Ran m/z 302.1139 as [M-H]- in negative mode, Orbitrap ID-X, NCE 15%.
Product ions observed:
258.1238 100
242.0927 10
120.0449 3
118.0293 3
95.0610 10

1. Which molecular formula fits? C15H17N3O4
2. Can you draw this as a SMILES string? COc1ccc(C(NC(=O)c2cc(C)nn2C)C(=O)O)cc1
